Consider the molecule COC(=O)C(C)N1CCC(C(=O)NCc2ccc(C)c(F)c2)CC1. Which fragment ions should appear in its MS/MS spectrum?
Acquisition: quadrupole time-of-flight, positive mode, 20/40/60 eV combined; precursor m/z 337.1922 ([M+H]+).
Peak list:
82.065 9 C5H8N+
103.055 6 C8H7+
110.060 6 C6H8NO+
110.097 16 C7H12N+
111.068 5 C6H9NO+
120.081 8
123.061 46 C8H8F+
138.092 31
170.118 10 C9H16NO2+
198.113 73 C10H16NO3+
277.171 30 C16H22FN2O+
337.193 100 C18H26FN2O3+
